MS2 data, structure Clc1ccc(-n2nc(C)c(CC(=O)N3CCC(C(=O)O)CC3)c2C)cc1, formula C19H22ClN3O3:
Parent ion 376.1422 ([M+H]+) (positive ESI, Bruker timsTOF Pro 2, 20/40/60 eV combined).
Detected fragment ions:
```
  130.0869	2 [C6H12NO2+]
  143.0736	6
  152.0267	2
  178.0427	10
  183.0926	3
  219.0692	71 [C12H12ClN2+]
  247.0638	5 [C13H12ClN2O+]
  376.1440	100 [C19H23ClN3O3+]
```
